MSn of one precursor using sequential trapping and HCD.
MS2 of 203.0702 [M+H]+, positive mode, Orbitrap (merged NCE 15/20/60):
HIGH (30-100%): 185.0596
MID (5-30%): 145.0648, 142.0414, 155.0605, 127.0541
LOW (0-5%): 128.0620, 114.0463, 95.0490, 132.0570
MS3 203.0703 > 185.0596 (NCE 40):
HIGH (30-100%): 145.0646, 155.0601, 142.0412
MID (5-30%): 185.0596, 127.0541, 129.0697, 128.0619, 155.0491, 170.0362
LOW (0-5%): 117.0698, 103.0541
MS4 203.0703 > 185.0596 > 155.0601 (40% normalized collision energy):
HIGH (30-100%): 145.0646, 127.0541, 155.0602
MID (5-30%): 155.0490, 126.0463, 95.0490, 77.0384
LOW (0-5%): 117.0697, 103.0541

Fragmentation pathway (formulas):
C12H11O3+ -(H2O)-> C12H9O2+
Q: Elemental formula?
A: C12H10O3
Q: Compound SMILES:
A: COc1cc2ccccc2cc1C(=O)O
Q: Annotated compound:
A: 3-Methoxy-2-naphthoic acid
